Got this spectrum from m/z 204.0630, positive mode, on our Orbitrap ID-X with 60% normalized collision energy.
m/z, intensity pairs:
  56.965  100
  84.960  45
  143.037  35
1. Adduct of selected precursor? [M+Na]+
2. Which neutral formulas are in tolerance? C7H13F2NS (+0.6 ppm), C9H11NO3 (-0.6 ppm), C4H12ClN5O (+4.1 ppm)
3. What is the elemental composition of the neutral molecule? C9H11NO3
4. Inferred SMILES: Cc1cc(C)n(C)c(=O)c1C(=O)O
